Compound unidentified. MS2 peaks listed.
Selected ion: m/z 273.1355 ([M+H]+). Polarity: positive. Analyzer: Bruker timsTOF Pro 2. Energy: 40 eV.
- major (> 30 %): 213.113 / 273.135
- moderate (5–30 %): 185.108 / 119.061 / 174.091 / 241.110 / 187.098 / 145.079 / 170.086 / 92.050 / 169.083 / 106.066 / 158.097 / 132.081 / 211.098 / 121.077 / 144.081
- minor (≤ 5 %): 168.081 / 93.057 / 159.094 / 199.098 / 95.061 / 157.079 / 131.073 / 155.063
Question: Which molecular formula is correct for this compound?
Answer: C14H16N4O2
Question: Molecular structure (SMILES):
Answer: COC(=O)C1CCc2nnc(-c3cccc(C)n3)n2C1
